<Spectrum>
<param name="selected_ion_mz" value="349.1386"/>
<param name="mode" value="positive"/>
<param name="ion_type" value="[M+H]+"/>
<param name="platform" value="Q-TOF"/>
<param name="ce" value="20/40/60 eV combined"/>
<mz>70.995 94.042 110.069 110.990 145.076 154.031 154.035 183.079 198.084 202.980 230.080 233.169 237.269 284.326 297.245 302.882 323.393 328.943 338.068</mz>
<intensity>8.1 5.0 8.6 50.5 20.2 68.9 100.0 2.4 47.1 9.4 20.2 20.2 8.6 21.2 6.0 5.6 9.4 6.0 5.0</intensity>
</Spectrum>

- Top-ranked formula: C18H21FN2O2S
- Key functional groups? amide, benzene ring, thiophene, aryl fluoride
- SMILES: CCN(C(=O)CN(C)C(=O)c1cccs1)C(C)c1ccc(F)cc1
